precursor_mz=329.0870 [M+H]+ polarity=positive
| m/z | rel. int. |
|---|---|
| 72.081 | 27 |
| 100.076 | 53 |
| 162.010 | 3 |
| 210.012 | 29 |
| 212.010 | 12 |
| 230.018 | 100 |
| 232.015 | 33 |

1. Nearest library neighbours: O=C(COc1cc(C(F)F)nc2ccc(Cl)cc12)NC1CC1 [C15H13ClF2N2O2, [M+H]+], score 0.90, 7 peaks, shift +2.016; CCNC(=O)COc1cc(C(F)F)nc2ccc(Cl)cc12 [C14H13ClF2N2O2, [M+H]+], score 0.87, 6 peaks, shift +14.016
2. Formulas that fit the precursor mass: C15H15ClF2N2O2 (+2.2 ppm), C9H10F2N10S (+5.7 ppm), C11H22ClN2O3PS (+6.1 ppm); 83 CHNOPSFCl formulas within 10 ppm
3. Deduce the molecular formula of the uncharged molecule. C15H15ClF2N2O2
4. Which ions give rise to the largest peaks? 230.018 C10H7ClF2NO+; 210.012 C10H6ClFNO+; 162.010 C9H5ClN+; 100.076 C5H10NO+; 72.081 C4H10N+
5. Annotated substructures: amide; benzene ring; pyridine; aryl chloride
6. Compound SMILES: CC(C)NC(=O)COc1cc(C(F)F)nc2ccc(Cl)cc12
7. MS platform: Bruker timsTOF Pro 2
8. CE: 40 eV
9. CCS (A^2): 176.0
